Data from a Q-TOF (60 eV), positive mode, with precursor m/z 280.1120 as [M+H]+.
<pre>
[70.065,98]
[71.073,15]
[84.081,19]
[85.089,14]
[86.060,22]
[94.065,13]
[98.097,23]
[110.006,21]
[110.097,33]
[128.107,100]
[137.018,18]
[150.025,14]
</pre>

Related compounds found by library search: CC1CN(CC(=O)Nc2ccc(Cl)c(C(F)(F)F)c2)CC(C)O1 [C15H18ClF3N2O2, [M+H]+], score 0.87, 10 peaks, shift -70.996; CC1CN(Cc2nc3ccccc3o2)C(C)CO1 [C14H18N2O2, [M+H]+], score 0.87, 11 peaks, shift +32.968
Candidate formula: C13H17N3O2S
What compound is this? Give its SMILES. CC1CN(CC(=O)Nc2sccc2C#N)C(C)CO1
